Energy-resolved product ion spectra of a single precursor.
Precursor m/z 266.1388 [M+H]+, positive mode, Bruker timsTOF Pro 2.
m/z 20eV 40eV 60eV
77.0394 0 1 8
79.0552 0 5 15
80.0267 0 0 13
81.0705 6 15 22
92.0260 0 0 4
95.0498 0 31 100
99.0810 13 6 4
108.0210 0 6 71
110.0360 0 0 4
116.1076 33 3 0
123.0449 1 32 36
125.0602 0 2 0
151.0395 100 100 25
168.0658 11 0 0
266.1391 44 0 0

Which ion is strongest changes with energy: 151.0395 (C8H7O3+) at the low end, 95.0498 (C6H7O+) at the high end.
For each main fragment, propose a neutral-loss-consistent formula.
168.0658 C8H10NO3+, 151.0395 C8H7O3+, 123.0449 C7H7O2+, 116.1076 C6H14NO+, 108.0210 C6H4O2+, 99.0810 C6H11O+, 95.0498 C6H7O+, 81.0705 C6H9+
Identify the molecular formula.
C14H19NO4
Structural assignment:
COc1ccc(O)c(C(=O)NC2CCCOCC2)c1
